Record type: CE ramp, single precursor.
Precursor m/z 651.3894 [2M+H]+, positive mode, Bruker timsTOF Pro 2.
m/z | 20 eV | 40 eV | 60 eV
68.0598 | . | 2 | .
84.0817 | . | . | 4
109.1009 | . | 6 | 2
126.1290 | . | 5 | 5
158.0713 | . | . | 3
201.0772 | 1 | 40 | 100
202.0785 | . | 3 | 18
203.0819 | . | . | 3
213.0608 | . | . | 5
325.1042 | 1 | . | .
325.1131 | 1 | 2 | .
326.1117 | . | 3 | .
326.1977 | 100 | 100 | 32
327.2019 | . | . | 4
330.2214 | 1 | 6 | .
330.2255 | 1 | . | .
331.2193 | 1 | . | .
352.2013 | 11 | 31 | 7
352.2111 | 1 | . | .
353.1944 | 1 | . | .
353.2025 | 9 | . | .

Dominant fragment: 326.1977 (C18H24N5O+) at low energy, 201.0772 (C10H9N4O+) at high energy.
{"fragments": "326.1977 C18H24N5O+, 201.0772 C10H9N4O+", "formula": "C18H23N5O", "smiles": "O=C(NCc1cccc(-n2cncn2)c1)NCC(C1CC1)C1CC1", "name": "3-(2,2-dicyclopropylethyl)-1-{[3-(1H-1,2,4-triazol-1-yl)phenyl]methyl}urea"}
